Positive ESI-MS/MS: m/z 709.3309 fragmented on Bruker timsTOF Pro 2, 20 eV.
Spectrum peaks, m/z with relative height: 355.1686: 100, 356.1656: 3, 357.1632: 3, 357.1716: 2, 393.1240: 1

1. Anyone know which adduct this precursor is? [2M+H]+
2. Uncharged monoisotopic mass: 354.1613
3. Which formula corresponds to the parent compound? C17H26N2O4S
